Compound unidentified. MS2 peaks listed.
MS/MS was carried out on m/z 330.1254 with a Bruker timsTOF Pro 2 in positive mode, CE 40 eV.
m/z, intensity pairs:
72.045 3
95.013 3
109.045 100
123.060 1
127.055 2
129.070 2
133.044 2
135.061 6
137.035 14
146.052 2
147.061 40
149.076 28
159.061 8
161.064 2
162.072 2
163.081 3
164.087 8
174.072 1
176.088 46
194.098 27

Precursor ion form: [M+H]+
Mass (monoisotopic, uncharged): 329.1176
What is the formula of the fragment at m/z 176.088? C11H11FN+
Anything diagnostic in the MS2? 109.045 = fluorobenzyl
Formula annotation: C17H16FN3O3
What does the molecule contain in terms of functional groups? alcohol, tertiary amine, benzene ring, pyrrolidine, furan, aryl fluoride
Translate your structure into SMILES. OC1CC(c2ccc(F)cc2)N(Cc2nnc(-c3ccco3)o2)C1
